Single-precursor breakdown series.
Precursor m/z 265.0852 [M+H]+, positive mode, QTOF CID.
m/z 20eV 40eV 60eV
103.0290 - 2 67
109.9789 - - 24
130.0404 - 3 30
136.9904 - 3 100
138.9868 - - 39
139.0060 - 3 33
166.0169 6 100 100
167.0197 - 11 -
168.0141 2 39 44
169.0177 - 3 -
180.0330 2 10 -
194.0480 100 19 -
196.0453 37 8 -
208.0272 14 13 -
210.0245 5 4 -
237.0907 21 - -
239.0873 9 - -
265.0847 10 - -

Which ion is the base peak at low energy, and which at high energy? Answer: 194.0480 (C9H9ClN3+) and 166.0169 (C7H5ClN3+), respectively.
What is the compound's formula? C12H13ClN4O. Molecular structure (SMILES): CC1C(=O)NCCCN1c1ncc(C#N)cc1Cl.
